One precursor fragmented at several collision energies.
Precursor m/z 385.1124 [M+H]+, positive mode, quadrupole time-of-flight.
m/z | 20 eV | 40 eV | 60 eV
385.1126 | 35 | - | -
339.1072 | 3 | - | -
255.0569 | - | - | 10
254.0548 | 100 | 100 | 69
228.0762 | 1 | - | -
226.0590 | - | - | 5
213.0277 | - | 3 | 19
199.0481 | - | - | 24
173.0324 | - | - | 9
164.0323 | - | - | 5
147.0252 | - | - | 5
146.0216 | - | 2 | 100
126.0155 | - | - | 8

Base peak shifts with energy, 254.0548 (C11H7F3N3O+) first, then 146.0216 (C6H3F3N+) at the top of the ramp.
{"fragments": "254.0548 C11H7F3N3O+; 146.0216 C6H3F3N+", "formula": "C16H15F3N4O4", "smiles": "Cc1c(C(=O)N2CCOC(C(=O)O)C2)cnn1-c1ccc(C(F)(F)F)cn1"}
